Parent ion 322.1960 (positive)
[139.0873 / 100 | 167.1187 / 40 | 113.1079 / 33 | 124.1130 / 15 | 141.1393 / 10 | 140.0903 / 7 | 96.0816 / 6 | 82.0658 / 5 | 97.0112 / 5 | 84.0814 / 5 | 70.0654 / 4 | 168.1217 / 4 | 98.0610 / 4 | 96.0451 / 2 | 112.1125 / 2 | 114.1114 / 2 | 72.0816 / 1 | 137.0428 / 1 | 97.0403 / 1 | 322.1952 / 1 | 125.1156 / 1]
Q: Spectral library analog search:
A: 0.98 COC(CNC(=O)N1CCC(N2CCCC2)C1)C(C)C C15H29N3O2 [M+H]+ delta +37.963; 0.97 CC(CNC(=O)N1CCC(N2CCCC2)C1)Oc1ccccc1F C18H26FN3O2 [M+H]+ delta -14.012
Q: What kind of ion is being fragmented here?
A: [M+H]+
Q: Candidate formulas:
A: C22H24FN (-1.7 ppm), C17H27N3OS (+3.9 ppm), C14H25F2N3O3 (+7.2 ppm); 19 CHNOPSFCl formulas within 10 ppm
Q: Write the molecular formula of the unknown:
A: C17H27N3OS
Q: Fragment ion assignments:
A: 167.1187 C9H15N2O+, 141.1393 C8H17N2+, 139.0873 C7H11N2O+, 124.1130 C8H14N+, 113.1079 C6H13N2+
Q: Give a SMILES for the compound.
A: CC(CNC(=O)N1CCC(N2CCCC2)C1)Cc1cccs1
Q: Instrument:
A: Bruker timsTOF Pro 2
Q: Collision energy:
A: 40 eV
Q: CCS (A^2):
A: 175.8
